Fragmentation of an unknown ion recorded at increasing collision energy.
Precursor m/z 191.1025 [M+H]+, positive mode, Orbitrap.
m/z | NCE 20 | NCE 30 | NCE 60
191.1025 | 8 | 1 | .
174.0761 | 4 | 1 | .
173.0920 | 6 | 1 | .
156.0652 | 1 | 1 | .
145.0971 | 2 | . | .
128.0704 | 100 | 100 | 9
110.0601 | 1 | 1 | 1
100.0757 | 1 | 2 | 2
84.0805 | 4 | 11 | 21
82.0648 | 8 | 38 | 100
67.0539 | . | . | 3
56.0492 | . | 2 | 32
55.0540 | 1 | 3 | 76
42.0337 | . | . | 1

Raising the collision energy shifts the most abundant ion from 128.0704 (C6H10NO2+) to 82.0648 (C5H8N+).
{"fragments": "128.0704 C6H10NO2+; 84.0805 C5H10N+; 82.0648 C5H8N+; 56.0492 C3H6N+; 55.0540 C4H7+", "formula": "C7H14N2O4", "class": "Carboxylic acids and derivatives", "smiles": "NC(CCCC(N)C(=O)O)C(=O)O", "name": "2,6-Diaminopimelic acid", "main_genus": "Streptomyces"}
